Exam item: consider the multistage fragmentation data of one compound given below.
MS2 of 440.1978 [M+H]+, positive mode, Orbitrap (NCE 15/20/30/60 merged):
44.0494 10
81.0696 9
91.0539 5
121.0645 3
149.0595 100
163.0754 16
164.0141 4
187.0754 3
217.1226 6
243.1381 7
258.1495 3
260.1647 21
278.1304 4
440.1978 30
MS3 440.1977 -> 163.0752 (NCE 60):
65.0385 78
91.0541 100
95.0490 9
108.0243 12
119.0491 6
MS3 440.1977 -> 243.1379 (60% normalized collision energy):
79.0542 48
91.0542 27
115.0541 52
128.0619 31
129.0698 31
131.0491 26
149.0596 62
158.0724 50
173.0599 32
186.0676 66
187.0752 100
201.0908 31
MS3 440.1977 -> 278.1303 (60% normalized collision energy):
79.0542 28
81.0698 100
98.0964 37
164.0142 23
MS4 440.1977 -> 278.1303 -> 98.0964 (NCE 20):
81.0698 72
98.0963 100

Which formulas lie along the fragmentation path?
C24H27FN3O4+ -(C14H16FN3O2)-> C10H11O2+
C24H27FN3O4+ -(C8H8FN3O2)-> C16H19O2+
C24H27FN3O4+ -(C10H10O2)-> C14H17FN3O2+ -(C8H5FN2O2)-> C6H12N+
formula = C24H26FN3O4
smiles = CC1c2cc3c(cc2C2(CCCC2)CN1C(=O)Nc1ccc(F)c(C(N)=O)c1)OCCO3
